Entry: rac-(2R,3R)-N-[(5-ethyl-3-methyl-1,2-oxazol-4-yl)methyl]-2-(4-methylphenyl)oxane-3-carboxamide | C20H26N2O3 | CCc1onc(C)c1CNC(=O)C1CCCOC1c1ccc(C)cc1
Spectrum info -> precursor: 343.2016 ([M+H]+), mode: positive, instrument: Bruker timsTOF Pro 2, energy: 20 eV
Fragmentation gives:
- >30%: 124.076; 167.082; 203.107
- 5-30%: 112.076; 159.081; 159.118; 300.196; 343.202
Collision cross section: 179.3
